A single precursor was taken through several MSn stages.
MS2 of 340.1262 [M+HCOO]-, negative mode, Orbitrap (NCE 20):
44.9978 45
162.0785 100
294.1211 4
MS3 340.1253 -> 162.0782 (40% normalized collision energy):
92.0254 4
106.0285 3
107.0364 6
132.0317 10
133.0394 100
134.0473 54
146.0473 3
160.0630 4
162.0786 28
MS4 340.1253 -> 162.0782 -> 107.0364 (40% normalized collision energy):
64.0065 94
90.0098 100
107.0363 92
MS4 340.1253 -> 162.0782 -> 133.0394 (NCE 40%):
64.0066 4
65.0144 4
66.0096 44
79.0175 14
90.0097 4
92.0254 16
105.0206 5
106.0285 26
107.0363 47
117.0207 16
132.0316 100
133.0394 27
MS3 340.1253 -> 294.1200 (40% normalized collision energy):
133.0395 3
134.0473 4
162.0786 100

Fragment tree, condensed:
C13H18N5O6- -(C6H10O6)-> C7H8N5- -(C3H5N)-> C4H3N4-
C13H18N5O6- -(C6H10O6)-> C7H8N5- -(C2H5)-> C5H3N5-
C13H18N5O6- -(CH2O2)-> C12H16N5O4-
formula: C12H17N5O4
name: n6-ethyladenosine
smiles: CCNc1ncnc2c1ncn2C1OC(CO)C(O)C1O
